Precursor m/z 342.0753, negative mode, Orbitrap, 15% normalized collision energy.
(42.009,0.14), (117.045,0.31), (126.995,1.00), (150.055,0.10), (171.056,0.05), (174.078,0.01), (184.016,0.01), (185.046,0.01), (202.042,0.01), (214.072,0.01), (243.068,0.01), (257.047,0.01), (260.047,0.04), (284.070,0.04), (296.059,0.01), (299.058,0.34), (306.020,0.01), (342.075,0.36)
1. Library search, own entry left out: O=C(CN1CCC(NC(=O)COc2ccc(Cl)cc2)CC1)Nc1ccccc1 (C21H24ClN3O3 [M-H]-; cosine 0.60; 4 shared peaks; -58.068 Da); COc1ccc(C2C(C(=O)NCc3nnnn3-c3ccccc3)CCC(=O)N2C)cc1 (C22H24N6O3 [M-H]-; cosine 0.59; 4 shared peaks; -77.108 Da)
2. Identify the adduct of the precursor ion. [M-H]-
3. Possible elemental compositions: C15H22NO2PS2 (-1.1 ppm), C11H19FNO8P (-1.9 ppm), C12H20F2NO4PS (+2.1 ppm), C16H14ClN5O2 (-3.0 ppm), C9H19ClN5O5P (+3.9 ppm); 47 CHNOPSFCl formulas within 5 ppm
4. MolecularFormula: C16H14ClN5O2
5. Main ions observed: 126.995 C6H4ClO-
6. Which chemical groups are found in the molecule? amide; benzene ring; aryl chloride
7. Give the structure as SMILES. O=C(COc1ccc(Cl)cc1)NCc1nnnn1-c1ccccc1
